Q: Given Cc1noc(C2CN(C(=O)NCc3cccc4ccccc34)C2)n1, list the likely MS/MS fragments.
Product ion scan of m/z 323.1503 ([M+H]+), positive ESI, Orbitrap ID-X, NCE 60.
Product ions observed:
55.018 72 / 82.028 37 / 111.055 128 / 115.054 68 / 141.069 999
